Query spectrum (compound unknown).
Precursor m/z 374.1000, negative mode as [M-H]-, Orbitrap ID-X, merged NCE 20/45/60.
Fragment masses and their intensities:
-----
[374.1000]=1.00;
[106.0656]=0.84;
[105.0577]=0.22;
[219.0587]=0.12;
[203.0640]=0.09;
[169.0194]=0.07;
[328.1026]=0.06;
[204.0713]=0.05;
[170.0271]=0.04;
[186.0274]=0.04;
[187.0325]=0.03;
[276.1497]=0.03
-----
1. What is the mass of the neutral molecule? 375.1075
2. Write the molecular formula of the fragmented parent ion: C18H20N3O2S2-
3. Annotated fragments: 204.0713 C11H12N2S-, 203.0640 C11H11N2S-, 187.0325 C10H7N2S-, 170.0271 C7H8NO2S-, 169.0194 C7H7NO2S-, 106.0656 C7H8N-, 105.0577 C7H7N-
4. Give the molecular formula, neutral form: C18H21N3O2S2
5. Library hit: 4-(3,4-DIMETHYL-1H-PYRAZOL-5-YL)-2,5-DIMETHYL-N-(3-METHYLPHENYL)THIOPHENE-3-SULFONAMIDE
6. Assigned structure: Cc1[nH]nc(-c2c(C)sc(C)c2S(=O)(=O)Nc2cccc(C)c2)c1C
